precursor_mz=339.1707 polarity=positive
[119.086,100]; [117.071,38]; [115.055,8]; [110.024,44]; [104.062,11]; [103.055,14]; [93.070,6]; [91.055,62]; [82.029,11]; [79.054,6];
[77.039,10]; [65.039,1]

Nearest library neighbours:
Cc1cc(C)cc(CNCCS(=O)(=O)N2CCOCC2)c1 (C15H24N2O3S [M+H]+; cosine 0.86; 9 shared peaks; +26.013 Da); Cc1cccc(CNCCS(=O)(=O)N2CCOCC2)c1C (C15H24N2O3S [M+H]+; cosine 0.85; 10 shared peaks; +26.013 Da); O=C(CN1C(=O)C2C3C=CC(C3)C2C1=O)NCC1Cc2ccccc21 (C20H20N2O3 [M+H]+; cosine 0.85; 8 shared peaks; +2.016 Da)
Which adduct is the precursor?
[M+H]+
Candidate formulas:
C20H22N2O3 (+1.1 ppm), C18H24F2N2S (+1.8 ppm), C14H24F2N2O5 (-5.6 ppm), C18H21F3N2O (+8.4 ppm), C16H18N8O (+9.1 ppm); 45 CHNOPSFCl formulas within 10 ppm
What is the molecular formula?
C20H22N2O3
Which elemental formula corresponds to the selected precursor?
C20H23N2O3+
Determine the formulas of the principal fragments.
119.086 C9H11+; 117.071 C9H9+; 110.024 C5H4NO2+; 103.055 C8H7+; 91.055 C7H7+
Annotated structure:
Cc1ccc(CCNC(=O)CN2C(=O)C3C4C=CC(C4)C3C2=O)cc1
Instrument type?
Bruker timsTOF Pro 2
CE:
60 eV
CCS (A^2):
180.6
